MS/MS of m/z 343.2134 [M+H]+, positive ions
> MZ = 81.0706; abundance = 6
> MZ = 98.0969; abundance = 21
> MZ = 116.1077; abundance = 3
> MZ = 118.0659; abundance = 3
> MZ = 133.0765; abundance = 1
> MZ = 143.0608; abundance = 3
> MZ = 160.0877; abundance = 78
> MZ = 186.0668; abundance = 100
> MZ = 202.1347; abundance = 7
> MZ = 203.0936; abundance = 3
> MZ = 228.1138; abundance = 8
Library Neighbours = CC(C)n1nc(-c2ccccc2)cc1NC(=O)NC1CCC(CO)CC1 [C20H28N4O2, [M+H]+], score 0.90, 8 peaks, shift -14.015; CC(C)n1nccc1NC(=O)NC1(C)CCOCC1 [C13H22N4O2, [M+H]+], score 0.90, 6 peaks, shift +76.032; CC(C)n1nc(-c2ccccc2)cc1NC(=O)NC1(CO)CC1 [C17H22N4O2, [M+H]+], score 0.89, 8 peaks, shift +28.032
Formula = C19H26N4O2
Fragments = 186.0668 C10H8N3O+; 160.0877 C9H10N3+; 98.0969 C6H12N+
Rdbe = 9
Smiles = CC(C)n1nc(-c2ccccc2)cc1NC(=O)NC1CCCCC1O
Instrument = Bruker timsTOF Pro 2
Collision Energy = 40 eV
Ccs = 190.7
